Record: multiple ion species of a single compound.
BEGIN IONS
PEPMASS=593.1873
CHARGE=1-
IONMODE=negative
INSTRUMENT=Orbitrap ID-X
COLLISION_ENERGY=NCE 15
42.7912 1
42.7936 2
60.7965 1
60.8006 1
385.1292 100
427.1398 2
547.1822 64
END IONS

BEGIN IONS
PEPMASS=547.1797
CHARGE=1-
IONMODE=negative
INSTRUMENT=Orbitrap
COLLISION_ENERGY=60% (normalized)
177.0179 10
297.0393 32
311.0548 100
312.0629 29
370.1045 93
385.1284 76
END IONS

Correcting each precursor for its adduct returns 548.1891 from 593.1873 as [M+HCOO]-, 548.1870 from 547.1797 as [M-H]-.
FORMULA: C27H32O12
FRAGMENTS: from the [M+HCOO]- precursor, 547.1822 C27H31O12-, 385.1292 C21H21O7-
NAME: Maohuoside A
SMILES: COc1ccc(-c2oc3c(CCC(C)(C)O)c(OC4OC(CO)C(O)C(O)C4O)cc(O)c3c(=O)c2O)cc1
